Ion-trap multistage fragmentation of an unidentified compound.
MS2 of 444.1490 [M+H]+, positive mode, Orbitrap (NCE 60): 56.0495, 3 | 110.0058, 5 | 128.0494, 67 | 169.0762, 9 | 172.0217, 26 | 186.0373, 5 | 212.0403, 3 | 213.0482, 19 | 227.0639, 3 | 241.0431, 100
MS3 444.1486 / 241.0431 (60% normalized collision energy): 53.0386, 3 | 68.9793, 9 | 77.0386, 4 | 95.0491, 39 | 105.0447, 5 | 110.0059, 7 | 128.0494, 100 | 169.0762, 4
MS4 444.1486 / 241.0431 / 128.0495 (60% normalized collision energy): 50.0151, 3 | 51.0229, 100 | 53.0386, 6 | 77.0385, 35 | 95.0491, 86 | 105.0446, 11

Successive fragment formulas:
C24H22N5O2S+, minus C11H13N3O gives C13H9N2OS+
formula	C24H21N5O2S
smiles	Cc1nn(-c2ccccc2)c2sc(C(=O)Nc3c(C)n(C)n(-c4ccccc4)c3=O)cc12
